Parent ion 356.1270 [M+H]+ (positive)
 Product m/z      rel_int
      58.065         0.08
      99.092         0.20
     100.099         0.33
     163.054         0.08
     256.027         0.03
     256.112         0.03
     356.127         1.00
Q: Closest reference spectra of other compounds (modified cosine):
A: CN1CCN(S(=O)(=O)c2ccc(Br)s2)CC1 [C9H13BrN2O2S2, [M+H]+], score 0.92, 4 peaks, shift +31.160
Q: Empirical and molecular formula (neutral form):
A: C15H21N3O5S
Q: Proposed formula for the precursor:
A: C15H22N3O5S+
Q: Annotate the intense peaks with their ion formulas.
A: 100.099 C5H12N2+; 99.092 C5H11N2+; 58.065 C3H8N+
Q: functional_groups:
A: carboxylic acid; amide; tertiary amine; sulfonamide; benzene ring; piperazine
Q: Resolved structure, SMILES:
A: CN1CCN(S(=O)(=O)c2ccc(NC(=O)CCC(=O)O)cc2)CC1
Q: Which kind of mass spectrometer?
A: Orbitrap ID-X
Q: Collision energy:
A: NCE 20
